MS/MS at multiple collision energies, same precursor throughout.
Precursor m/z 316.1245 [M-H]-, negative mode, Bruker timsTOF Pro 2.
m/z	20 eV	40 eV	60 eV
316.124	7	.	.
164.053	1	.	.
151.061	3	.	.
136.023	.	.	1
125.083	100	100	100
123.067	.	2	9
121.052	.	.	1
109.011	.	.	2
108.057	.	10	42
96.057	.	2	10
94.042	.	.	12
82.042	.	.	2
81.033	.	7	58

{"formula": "C15H19N5OS", "smiles": "c1cccc2c1C(NC(=O)NCCCc1nc[nH]n1)CCS2"}
